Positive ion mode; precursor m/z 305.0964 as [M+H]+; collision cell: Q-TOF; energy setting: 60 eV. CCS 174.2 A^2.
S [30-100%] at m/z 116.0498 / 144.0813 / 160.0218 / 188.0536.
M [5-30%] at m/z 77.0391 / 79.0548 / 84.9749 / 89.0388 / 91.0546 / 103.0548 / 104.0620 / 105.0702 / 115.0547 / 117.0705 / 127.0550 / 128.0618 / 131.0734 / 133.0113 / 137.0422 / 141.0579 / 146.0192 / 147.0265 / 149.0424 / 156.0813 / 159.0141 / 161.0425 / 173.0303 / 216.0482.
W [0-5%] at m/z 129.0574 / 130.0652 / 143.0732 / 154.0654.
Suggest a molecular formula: C15H16N2O3S. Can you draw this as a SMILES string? CCc1ccc(-c2nc(C(=O)NCC(=O)OC)cs2)cc1.
